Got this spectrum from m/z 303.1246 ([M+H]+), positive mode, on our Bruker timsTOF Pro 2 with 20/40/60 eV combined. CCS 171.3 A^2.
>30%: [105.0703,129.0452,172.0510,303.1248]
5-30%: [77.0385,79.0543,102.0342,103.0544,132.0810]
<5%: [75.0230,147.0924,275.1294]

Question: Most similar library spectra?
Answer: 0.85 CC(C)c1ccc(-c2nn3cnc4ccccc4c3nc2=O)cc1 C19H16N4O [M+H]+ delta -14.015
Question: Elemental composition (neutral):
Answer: C18H14N4O
Question: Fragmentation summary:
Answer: 105.0703 C8H9+, 103.0544 C8H7+, 77.0385 C6H5+
Question: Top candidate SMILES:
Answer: Cc1ccc(-c2nn3cnc4ccccc4c3nc2=O)cc1C
